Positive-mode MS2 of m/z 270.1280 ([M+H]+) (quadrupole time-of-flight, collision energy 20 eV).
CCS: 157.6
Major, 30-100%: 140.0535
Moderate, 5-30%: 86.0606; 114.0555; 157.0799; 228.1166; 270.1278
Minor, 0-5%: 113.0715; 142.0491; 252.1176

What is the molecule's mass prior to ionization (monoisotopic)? 269.1198. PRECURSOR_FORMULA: C12H20N3O2S+. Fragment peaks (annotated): 228.1166 C10H18N3OS+, 157.0799 C7H13N2S+, 140.0535 C7H10NS+, 114.0555 C5H8NO2+, 113.0715 C5H9N2O+, 86.0606 C4H8NO+. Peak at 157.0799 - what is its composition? C7H13N2S+. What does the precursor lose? C2H2O (ketene) to 228.1166. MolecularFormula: C12H19N3O2S. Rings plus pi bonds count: 5. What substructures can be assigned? amide; thiazole. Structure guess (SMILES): CCc1csc(C(C)NC(=O)C(C)NC(C)=O)n1.
